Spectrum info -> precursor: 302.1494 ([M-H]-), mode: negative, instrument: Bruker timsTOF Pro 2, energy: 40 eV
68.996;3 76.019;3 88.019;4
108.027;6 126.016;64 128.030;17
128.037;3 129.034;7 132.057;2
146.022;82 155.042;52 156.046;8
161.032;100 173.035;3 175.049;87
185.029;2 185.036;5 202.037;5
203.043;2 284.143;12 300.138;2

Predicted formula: C14H20F3N3O. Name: 1-(piperidin-1-yl)-3-{[6-(trifluoromethyl)pyridin-2-yl]amino}propan-2-ol. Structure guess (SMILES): OC(CNc1cccc(C(F)(F)F)n1)CN1CCCCC1.
